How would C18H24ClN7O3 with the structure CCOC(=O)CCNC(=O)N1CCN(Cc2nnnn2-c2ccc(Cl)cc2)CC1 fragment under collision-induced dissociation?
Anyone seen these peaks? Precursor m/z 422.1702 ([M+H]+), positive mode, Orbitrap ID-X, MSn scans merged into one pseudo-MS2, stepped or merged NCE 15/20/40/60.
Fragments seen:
LARGE: m/z 99.0915 [C5H11N2+] / 242.1500 [C11H20N3O3+] / 279.1123 [C12H16ClN6+]
MEDIUM: m/z 44.0495 [C2H6N+] / 56.0494 [C3H6N+] / 70.0286 [C3H4NO+] / 70.0650 [C4H8N+]
SMALL: m/z 42.0338 [C2H4N+] / 58.0650 [C3H8N+] / 84.0680 [C4H8N2+] / 98.0235 [C4H4NO2+] / 102.0547 [C4H8NO2+] / 144.0654 [C6H10NO3+]
